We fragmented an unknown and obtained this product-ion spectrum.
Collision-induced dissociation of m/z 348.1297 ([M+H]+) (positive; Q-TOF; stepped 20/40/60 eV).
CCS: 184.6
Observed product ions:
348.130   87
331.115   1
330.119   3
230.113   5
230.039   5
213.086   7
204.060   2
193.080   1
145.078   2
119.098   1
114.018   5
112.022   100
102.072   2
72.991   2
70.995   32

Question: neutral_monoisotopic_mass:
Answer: 347.1216
Question: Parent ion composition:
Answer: C16H19FN5OS+
Question: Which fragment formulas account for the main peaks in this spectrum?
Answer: 230.113 C10H17FN3S+; 213.086 C10H14FN2S+; 112.022 C5H6NS+
Question: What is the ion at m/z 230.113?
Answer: C10H17FN3S+
Question: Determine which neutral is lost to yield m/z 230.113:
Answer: C6H2N2O
Question: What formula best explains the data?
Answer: C16H18FN5OS
Question: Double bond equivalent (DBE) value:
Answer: 10
Question: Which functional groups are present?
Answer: amide; tertiary amine; nitrile; pyrrolidine; thiazole
Question: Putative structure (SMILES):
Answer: N#Cc1c[nH]c(C(=O)NCC2CC(F)CN2Cc2csc(C)n2)c1
